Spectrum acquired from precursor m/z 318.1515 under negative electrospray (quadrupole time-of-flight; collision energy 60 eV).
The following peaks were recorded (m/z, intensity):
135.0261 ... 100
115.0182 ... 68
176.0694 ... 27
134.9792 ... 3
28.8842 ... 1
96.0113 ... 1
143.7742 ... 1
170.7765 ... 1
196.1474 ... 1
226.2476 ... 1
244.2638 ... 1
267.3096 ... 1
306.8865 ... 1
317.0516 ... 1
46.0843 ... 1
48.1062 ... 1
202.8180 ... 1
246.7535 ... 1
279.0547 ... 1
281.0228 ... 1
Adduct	[M-H]-
Candidate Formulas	C18H22FNO3 (+1.3 ppm), C14H21N7S (+2.7 ppm), C18H25NO2S (-5.7 ppm); 27 CHNOPSFCl formulas within 10 ppm
Formula	C18H22FNO3
Smiles	O=C(NCC1(CCO)CCCCC1)c1cc2cc(F)ccc2o1
